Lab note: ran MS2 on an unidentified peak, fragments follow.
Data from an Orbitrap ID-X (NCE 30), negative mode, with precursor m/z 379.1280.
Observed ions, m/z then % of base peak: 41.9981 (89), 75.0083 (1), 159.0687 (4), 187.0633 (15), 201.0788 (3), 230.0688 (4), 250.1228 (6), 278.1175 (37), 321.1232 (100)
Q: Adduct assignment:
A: [M-H]-
Q: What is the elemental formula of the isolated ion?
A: C21H19N2O5-
Q: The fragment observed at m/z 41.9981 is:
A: CNO-
Q: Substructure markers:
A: 41.9981 = cyanate
Q: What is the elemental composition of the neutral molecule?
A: C21H20N2O5
Q: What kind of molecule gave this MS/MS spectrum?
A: Phenoxyacetic acid derivatives
Q: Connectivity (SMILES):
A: CCc1c(C(=O)C(N)=O)c2c(OCC(=O)O)cccc2n1Cc1ccccc1
Q: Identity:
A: Varespladib
